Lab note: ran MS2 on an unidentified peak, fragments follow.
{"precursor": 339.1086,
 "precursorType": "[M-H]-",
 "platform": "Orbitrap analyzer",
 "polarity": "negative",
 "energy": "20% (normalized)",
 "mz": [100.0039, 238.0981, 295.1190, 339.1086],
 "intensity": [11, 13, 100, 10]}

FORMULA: C17H16N4O4
SMILES: O=C(O)CNC(=O)c1c(=O)cc(CCc2ccccc2)n2[nH]cnc12
NAME: Enarodustat
